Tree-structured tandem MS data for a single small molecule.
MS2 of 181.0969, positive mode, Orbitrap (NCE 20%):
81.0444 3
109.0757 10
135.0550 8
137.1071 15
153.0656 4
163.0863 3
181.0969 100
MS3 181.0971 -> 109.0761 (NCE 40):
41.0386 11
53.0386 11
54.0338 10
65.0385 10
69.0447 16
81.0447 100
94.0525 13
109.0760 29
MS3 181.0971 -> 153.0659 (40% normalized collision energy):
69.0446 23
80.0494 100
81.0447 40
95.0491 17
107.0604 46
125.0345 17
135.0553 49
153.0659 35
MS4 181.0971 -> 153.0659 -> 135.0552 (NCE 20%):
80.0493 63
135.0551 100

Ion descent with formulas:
C9H13N2O2+ -(C3H4O2)-> C6H9N2+
C9H13N2O2+ -(C2H4)-> C7H9N2O2+ -(H2O)-> C7H7N2O+
adduct	[M+H]+
formula	C9H12N2O2
smiles	CCn1ncc(C(=O)O)c1C1CC1
